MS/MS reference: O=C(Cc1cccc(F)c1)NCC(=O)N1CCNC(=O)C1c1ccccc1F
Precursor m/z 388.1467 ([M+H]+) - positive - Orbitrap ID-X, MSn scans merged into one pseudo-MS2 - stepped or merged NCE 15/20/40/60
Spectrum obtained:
mz  Rel. Int.  label
195.0928  100  C10H12FN2O+
194.0613  8  C10H9FNO2+
167.0980  88  C9H12FN2+
166.0664  3  C9H9FNO+
124.0556  64  C7H7FN+
109.0447  15  C7H6F+
99.0552  5  C4H7N2O+
97.0447  9  C6H6F+
95.0490  3
77.0385  3  C6H5+
72.0443  22  C3H6NO+
44.0495  34  C2H6N+
